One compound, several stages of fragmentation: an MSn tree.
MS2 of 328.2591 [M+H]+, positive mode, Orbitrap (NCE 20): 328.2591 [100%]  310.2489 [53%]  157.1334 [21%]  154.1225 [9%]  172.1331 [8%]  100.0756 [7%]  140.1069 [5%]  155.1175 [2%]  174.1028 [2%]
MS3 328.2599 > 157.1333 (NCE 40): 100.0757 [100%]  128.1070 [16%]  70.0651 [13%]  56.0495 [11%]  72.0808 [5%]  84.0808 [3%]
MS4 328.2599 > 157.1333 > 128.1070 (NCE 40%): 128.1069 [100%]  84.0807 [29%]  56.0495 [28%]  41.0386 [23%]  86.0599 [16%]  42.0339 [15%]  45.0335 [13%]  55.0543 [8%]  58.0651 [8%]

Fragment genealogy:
C17H34N3O3+ -(C9H17NO2)-> C8H17N2O+ -(CH3N)-> C7H14NO+
Formula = C17H33N3O3
Smiles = C1CC(C(=O)NCC(C)(O)CN2CCOCC2)CCN1C(C)C
